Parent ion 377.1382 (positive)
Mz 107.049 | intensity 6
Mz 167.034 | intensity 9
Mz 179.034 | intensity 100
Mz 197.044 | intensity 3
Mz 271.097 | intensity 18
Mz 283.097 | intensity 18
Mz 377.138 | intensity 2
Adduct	[M+H]+
Formula	C23H20O5
Diagnostic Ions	107.049 = hydroxybenzyl
Class	Phenylpropanoids and polyketides > Diarylheptanoids > Linear diarylheptanoids
Smiles	COc1cc(O)c(Cc2ccccc2O)c(O)c1C(=O)C=Cc1ccccc1
Instrument	Orbitrap ID-X
Collision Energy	NCE 30%
